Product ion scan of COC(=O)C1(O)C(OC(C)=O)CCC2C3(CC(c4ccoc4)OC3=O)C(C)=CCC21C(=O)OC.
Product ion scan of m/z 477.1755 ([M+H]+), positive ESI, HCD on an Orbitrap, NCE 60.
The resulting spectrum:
55.018[15] [C3H3O+]
195.081[15] [C14H11O+]
195.117[34]
205.102[24]
223.112[54] [C16H15O+]
233.097[20] [C17H13O+]
235.112[19] [C17H15O+]
251.107[100] [C17H15O2+]
